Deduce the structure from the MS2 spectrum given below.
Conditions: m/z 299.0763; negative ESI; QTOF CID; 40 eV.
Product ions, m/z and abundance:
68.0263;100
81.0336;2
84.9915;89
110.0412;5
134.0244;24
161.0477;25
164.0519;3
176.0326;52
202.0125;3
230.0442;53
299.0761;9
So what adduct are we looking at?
[M-H]-
Formula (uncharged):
C12H11F3N4O2
Structural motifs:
amide; benzene ring; trifluoromethyl
Putative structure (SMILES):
CC(C(=O)Nc1ccc(OC(F)(F)F)cc1)n1cncn1
